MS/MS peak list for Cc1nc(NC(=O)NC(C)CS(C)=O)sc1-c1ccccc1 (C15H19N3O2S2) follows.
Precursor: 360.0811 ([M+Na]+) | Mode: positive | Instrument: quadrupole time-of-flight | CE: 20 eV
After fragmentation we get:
>30%: 170.025
5-30%: 144.046; 172.021; 213.041; 213.048; 360.083
Collision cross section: 191.8
